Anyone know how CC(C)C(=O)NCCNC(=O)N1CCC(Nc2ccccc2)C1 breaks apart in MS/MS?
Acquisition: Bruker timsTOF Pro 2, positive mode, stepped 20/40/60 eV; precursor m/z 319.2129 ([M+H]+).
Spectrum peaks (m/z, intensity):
High: 146.098 / 163.123
Mid: 253.117
Low: 109.007 / 141.047 / 159.088
